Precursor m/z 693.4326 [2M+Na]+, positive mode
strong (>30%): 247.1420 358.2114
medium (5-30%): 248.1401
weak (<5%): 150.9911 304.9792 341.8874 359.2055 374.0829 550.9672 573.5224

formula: C18H29N3O3
smiles: Cc1nn(CC(C)C)c(C)c1CCC(=O)N1CCCCC1C(=O)O
instrument: Bruker timsTOF Pro 2
collision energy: 60 eV
ccs: 251.1
